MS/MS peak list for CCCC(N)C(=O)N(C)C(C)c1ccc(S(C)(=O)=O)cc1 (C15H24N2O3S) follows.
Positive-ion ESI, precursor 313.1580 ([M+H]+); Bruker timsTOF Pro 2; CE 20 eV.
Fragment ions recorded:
72.0814 57 C4H10N+
121.0655 15 C8H9O+
131.1184 100 C6H15N2O+
183.0479 68 C9H11O2S+
214.0901 79 C10H16NO2S+
254.1218 2 C13H20NO2S+
313.1590 8 C15H25N2O3S+
Ion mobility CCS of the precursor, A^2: 179.6
